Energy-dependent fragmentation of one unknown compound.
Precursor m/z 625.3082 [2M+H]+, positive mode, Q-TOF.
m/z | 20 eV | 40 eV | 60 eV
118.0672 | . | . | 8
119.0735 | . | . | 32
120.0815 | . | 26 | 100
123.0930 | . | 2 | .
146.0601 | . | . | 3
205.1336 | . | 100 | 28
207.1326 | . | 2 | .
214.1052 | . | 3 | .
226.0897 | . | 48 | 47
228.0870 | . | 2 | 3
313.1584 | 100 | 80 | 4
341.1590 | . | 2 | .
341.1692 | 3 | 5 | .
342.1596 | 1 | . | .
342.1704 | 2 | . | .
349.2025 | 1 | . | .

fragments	226.0897 C11H16NO2S+, 205.1336 C12H17N2O+, 120.0815 C8H10N+, 119.0735 C8H9N+
formula	C15H24N2O3S
smiles	CCCNC(=O)CNc1cccc(CS(=O)(=O)C(C)C)c1
